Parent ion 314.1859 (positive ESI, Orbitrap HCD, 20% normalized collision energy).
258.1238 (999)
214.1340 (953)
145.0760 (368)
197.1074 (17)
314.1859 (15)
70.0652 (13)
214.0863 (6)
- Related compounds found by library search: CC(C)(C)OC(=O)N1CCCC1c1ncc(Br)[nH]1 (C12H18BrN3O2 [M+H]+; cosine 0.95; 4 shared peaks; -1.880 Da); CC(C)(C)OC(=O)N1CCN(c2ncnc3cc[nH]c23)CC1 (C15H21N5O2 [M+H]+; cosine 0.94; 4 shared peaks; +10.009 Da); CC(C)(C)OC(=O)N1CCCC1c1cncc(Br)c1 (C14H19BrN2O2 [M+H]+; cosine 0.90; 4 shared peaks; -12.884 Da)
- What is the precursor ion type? [M+H]+
- Neutral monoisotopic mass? 313.1790
- Deduce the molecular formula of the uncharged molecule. C18H23N3O2
- What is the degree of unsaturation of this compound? 9
- Molecular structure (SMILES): C(C)(C)(C)OC(=O)N1CCCC1c1ncc(-c2ccccc2)[nH]1
